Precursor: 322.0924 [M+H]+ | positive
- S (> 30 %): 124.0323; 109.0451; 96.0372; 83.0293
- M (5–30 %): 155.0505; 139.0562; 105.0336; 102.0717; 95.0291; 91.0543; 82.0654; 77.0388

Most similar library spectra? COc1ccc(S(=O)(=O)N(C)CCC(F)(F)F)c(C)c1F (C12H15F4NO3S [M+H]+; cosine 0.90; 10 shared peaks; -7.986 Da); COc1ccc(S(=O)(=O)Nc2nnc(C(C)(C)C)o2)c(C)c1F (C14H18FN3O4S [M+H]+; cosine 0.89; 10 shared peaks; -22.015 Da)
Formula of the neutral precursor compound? C13H17F2NO4S
Which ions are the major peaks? 124.0323 C7H5FO+; 109.0451 C7H6F+; 96.0372 C6H5F+
Which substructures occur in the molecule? alcohol, methoxy, sulfonamide, benzene ring, pyrrolidine, aryl fluoride
Report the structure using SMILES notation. COc1ccc(S(=O)(=O)N2CC(F)CC2CO)c(C)c1F
Instrument: Bruker timsTOF Pro 2
Collision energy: 60 eV
Collision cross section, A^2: 162.9
